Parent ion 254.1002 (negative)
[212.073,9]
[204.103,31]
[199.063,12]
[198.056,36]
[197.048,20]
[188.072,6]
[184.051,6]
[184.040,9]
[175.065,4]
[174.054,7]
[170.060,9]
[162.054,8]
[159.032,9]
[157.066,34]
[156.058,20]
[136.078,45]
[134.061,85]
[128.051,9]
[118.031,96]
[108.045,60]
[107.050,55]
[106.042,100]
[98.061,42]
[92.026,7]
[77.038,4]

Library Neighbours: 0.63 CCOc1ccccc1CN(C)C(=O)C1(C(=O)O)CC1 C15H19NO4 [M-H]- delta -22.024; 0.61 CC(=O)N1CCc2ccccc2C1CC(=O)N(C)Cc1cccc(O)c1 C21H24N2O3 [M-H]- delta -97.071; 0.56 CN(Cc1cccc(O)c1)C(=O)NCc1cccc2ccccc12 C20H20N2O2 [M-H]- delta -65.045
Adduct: [M-H]-
Neutral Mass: 255.1071
Formula: C13H15F2NO2
Fragments: 204.103 C12H14NO2-; 199.063 C12H9NO2-; 198.056 C12H8NO2-; 134.061 C8H8NO-; 108.045 C6H6NO-; 107.050 C7H7O-; 106.042 C7H6O-; 98.061 C5H8NO-
Rdbe: 6
Groups: amide, phenol, benzene ring
Smiles: CC1C(C(=O)N(C)Cc2cccc(O)c2)C1(F)F
Instrument: Bruker timsTOF Pro 2
Collision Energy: 40 eV
Ccs: 159.7
